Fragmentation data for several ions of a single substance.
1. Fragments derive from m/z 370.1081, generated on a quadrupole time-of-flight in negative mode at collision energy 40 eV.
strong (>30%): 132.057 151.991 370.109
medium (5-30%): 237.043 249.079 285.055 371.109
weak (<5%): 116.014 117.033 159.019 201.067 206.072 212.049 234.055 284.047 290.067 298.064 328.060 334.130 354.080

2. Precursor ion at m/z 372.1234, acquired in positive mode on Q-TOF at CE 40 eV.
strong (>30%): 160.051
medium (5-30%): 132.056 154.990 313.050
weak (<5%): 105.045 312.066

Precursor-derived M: 371.1154 from 370.1081 as [M-H]-; 371.1161 from 372.1234 as [M+H]+.
Formula: C18H18ClN5O2
Fragments: from the [M+H]+ precursor, 313.050 C15H10ClN4O2+, 160.051 C8H6N3O+, 132.056 C7H6N3+
Smiles: CCCNC(=O)c1ccc(NC(=O)c2cnc3cnn(C)c3c2)cc1Cl
